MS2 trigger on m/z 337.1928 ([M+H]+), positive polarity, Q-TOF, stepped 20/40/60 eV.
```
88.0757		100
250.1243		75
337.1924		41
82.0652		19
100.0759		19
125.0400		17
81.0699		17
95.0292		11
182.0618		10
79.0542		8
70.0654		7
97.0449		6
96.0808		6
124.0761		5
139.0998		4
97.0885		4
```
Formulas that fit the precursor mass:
C20H29ClO2 (-0.3 ppm), C18H25FN2O3 (+1.8 ppm), C11H28N8S2 (-6.9 ppm), C15H26F6O (-9.7 ppm), C14H21FN8O (+9.8 ppm); 32 CHNOPSFCl formulas within 10 ppm
What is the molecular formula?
C18H25FN2O3
Assign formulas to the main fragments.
250.1243 C14H17FNO2+; 88.0757 C4H10NO+; 82.0652 C5H8N+
What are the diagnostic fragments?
100.0759 = methylene-morpholinium
Molecular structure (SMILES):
CC1(N2CCOCC2)CCN(C(=O)COc2cccc(F)c2)CC1
